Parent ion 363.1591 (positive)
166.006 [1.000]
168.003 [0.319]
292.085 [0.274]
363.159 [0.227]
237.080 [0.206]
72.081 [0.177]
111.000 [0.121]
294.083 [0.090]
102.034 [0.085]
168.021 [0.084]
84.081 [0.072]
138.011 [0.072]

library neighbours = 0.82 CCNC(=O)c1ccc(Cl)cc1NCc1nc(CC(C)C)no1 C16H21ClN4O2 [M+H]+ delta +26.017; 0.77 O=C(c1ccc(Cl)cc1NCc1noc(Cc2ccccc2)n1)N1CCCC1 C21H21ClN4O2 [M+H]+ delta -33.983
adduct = [M+H]+
candidate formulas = C18H23ClN4O2 (+2.4 ppm), C24H18N4 (-3.7 ppm), C21H19FN4O (-6.8 ppm), C18H28ClFO2S (+9.8 ppm); 88 CHNOPSFCl formulas within 10 ppm
formula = C18H23ClN4O2
precursor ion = C18H24ClN4O2+
fragments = 292.085 C14H15ClN3O2+; 237.080 C12H14ClN2O+; 168.021 C8H7ClNO+; 166.006 C8H5ClNO+; 138.011 C7H5ClN+; 111.000 C6H4Cl+; 102.034 C7H4N+; 72.081 C4H10N+
neutral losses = C4H9N (pyrrolidine) to 292.085
name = 5-chloro-N-{[3-(2-methylpropyl)-1,2,4-oxadiazol-5-yl]methyl}-2-(pyrrolidine-1-carbonyl)aniline
smiles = c1(C(=O)N2CCCC2)ccc(Cl)cc1NCc1nc(CC(C)C)no1
instrument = Bruker timsTOF Pro 2
collision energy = stepped 20/40/60 eV
ccs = 185.8
